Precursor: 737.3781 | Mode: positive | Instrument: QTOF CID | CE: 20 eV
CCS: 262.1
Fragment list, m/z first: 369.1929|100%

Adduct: [2M+H]+
Formula: C20H24N4O3
Fragments: 369.1929 C20H25N4O3+
